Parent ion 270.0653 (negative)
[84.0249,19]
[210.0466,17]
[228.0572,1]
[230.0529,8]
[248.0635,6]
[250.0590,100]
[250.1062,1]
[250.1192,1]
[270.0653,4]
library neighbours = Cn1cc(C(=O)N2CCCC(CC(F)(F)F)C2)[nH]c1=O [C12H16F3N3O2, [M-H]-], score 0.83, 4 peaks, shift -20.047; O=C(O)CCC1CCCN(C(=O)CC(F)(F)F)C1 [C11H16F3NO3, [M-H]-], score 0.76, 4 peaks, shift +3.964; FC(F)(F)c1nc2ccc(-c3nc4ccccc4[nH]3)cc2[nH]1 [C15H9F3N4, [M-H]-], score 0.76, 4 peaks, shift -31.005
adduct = [M-H]-
candidate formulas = C10H14N3O4P (+1.4 ppm), C12H9F4N3 (-2.5 ppm), C8H15ClFN3O4 (-3.5 ppm), C7H15F2N5S2 (-4.1 ppm), C9H13N5O3S (-4.9 ppm); 13 CHNOPSFCl formulas within 5 ppm
formula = C12H9F4N3
precursor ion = C12H8F4N3-
neutral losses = FH (hydrogen fluoride) to 250.0590
smiles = Fc1ccc2ncnc(NC3CC3C(F)(F)F)c2c1
instrument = Orbitrap ID-X
collision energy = 20% (normalized)
